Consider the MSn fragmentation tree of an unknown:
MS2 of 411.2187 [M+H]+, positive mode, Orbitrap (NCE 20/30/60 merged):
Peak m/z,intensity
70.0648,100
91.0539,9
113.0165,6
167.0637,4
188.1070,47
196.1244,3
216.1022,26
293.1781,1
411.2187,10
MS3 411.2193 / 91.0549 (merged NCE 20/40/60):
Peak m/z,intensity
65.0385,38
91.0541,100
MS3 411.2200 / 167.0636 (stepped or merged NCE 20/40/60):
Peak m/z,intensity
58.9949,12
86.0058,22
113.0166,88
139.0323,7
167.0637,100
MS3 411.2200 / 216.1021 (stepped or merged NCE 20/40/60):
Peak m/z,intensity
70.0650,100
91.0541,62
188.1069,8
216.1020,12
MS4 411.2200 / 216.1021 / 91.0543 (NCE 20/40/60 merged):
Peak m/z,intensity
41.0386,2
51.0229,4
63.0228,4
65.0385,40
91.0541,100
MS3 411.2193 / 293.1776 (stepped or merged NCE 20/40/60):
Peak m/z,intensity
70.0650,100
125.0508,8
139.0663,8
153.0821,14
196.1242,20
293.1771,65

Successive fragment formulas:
C23H28FN4O2+, minus C10H14FN3 gives C13H14NO2+, minus C6H7NO2 gives C7H7+
C23H28FN4O2+, minus C8H6O gives C15H22FN4O+
Formula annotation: C23H27FN4O2. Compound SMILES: O=C(C1CCCN1C(=O)Cc1ccccc1)N1CCCN(c2ncccc2F)CC1.
